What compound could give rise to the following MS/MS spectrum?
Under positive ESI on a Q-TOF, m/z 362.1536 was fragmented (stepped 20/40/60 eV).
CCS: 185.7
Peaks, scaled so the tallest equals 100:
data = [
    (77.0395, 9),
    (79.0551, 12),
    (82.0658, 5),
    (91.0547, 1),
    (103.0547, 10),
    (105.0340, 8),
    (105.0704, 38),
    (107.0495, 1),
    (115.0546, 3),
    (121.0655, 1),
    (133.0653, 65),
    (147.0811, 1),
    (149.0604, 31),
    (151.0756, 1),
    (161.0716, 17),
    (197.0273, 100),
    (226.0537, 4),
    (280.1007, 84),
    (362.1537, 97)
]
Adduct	[M+H]+
Precursor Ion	C18H24N3O3S+
Fragments	280.1007 C14H18NO3S+; 197.0273 C9H9O3S+; 133.0653 C9H9O+
Diagnostic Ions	77.0395 = phenyl
Formula	C18H23N3O3S
Groups	sulfonamide; benzene ring; piperidine; pyrazole
Smiles	Cc1cnn(C2CCCN(S(=O)(=O)c3ccc4c(c3)CCCO4)C2)c1
